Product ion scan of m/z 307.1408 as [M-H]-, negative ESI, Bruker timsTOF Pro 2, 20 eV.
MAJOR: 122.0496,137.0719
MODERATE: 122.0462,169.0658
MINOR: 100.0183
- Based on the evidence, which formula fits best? C14H20N4O4
- Which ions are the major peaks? 137.0719 C7H9N2O-; 122.0496 C6H6N2O-
- Please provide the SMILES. COc1ncc(C)cc1NC(=O)NCC(=O)N1CCOCC1
